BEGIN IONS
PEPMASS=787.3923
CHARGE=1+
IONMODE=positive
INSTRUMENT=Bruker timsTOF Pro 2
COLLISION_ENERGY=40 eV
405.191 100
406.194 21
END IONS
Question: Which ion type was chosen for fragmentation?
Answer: [2M+Na]+
Question: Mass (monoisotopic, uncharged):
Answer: 382.2005
Question: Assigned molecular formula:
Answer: C21H26N4O3
